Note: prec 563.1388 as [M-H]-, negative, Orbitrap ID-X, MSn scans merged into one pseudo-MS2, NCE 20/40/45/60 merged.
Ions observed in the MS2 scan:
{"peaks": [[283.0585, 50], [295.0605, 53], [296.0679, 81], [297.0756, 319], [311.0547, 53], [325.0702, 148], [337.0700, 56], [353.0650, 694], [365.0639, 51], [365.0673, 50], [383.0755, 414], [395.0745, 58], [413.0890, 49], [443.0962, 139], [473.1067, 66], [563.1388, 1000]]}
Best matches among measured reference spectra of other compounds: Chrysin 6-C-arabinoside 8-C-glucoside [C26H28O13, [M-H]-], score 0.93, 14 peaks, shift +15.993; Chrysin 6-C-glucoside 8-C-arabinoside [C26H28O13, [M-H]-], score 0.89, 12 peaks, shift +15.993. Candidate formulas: C25H31F3O7S2 (-0.4 ppm), C32H31ClFO2PS (+1.0 ppm), C26H28O14 (-3.2 ppm), C18H36F3O10PS2 (+3.8 ppm), C21H28N2O16 (+3.9 ppm); 384 CHNOPSFCl formulas within 5 ppm. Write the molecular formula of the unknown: C26H28O14. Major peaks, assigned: 473.1067 C23H21O11-, 443.0962 C22H19O10-, 395.0745 C21H15O8-, 383.0755 C20H15O8-, 353.0650 C19H13O7-, 325.0702 C18H13O6-, 297.0756 C17H13O5-, 296.0679 C17H12O5-. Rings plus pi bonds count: 13. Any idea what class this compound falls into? Flavonoid glycosides. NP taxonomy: Shikimates and Phenylpropanoids; Flavonoids. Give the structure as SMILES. O=c1cc(-c2ccc(O)cc2)oc2c(C3OC(CO)C(O)C(O)C3O)c(O)c(C3OCC(O)C(O)C3O)c(O)c12. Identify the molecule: isoschaftoside. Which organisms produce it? Passiflora incarnata, Vicia faba, Vitex polygama, Trigonella foenum-graecum and 36 more.
